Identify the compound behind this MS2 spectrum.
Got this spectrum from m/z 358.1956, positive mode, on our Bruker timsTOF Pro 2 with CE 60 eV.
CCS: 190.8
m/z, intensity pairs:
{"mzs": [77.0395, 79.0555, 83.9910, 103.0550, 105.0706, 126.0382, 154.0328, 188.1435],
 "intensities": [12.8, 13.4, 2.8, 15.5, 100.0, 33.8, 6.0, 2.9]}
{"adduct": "[M+H]+", "formula": "C20H27N3OS", "smiles": "CCCc1ncc(C(=O)NC2CCN(CCc3ccccc3)CC2)s1"}
